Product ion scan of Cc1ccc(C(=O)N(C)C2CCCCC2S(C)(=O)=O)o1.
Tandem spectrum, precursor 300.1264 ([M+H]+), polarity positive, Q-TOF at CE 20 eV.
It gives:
300.1273 (54) "C14H22NO4S+"
220.1341 (2) "C13H18NO2+"
218.0856 (12) "C9H16NO3S+"
190.0901 (7) "C8H16NO2S+"
161.0640 (5) "C7H13O2S+"
140.0714 (20) "C7H10NO2+"
109.0289 (100) "C6H5O2+"
81.0700 (6) "C6H9+"
81.0006 (4) "CH5O2S+"
Collision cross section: 162.8
